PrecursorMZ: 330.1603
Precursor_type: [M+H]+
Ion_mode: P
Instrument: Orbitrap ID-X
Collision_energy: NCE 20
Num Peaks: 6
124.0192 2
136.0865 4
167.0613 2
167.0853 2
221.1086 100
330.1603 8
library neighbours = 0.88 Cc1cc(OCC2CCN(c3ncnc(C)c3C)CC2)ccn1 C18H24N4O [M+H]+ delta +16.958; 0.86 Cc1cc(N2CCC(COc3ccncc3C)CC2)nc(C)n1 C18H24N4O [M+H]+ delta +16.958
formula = C18H20FN3O2
precursor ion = C18H21FN3O2+
fragments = 221.1086 C12H14FN2O+
smiles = Cc1cccc(OCC2CCCN(C(=O)c3ccncc3F)C2)n1
